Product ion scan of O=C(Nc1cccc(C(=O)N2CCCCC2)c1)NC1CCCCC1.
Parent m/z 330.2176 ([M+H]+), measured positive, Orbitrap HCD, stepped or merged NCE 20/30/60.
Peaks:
Large	146.0236 [C8H4NO2+]	231.1130 [C13H15N2O2+]	245.1286 [C14H17N2O2+]	248.1395 [C13H18N3O2+]	330.2176 [C19H28N3O2+]
Medium	55.0541 [C4H7+]	69.0697 [C5H9+]	83.0853 [C6H11+]	100.1119 [C6H14N+]	112.0755 [C6H10NO+]	120.0442 [C7H6NO+]	163.0502 [C8H7N2O2+]
Small	84.0806 [C5H10N+]	92.0493 [C6H6N+]	110.0598 [C6H8NO+]
